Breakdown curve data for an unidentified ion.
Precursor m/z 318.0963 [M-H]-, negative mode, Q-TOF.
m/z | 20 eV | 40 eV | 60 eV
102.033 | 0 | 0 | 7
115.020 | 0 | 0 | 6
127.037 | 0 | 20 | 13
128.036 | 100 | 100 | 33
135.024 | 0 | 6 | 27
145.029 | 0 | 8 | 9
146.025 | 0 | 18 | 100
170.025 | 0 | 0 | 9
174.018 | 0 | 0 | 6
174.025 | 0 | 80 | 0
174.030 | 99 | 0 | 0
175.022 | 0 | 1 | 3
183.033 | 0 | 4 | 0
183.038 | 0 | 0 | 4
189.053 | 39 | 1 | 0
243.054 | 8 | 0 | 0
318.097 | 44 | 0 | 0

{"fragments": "189.053 C9H8F3O-, 174.030 C8H5F3O-, 128.036 C5H6NO3-", "formula": "C14H16F3NO4", "name": "rac-N-[(3R,4R)-4-hydroxyoxolan-3-yl]-2-methoxy-2-[2-(trifluoromethyl)phenyl]acetamide", "smiles": "COC(C(=O)NC1COCC1O)c1ccccc1C(F)(F)F"}
